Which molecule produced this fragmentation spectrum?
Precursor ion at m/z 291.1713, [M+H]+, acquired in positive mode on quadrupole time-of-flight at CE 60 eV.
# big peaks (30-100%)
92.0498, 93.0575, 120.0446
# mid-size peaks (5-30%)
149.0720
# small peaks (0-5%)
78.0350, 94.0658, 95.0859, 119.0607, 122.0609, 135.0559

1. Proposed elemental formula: C16H22N2O3
2. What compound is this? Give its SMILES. COC(=O)C1(CNC(=O)c2cccnc2C)CCCCC1
3. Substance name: methyl 1-{[(2-methylpyridin-3-yl)formamido]methyl}cyclohexane-1-carboxylate
